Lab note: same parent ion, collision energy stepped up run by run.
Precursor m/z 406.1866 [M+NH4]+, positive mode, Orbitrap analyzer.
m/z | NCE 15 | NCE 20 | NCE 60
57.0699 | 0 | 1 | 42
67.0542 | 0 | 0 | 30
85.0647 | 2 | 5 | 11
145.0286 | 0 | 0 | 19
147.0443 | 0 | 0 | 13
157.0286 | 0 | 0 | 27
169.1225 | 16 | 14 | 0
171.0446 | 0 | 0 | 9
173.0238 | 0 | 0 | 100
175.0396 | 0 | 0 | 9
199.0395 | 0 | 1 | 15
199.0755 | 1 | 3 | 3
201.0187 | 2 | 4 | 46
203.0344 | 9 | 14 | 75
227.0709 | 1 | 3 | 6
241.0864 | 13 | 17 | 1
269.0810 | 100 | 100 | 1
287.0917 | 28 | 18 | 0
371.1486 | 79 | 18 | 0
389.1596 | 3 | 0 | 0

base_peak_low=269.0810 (C16H13O4+); base_peak_high=173.0238 (C10H5O3+)
Fragment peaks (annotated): 371.1486 C21H23O6+; 287.0917 C16H15O5+; 269.0810 C16H13O4+; 241.0864 C15H13O3+; 203.0344 C11H7O4+; 201.0187 C11H5O4+; 199.0395 C12H7O3+; 173.0238 C10H5O3+. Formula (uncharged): C21H24O7. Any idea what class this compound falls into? Phenylpropanoids and polyketides > Coumarins and derivatives > Furanocoumarins. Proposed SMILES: c1cc2cc3ccoc3c(OCC(OC(=O)CC(C)C)C(C)(C)O)c2oc1=O. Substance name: Heraclenol 2'-O-isovalerate.
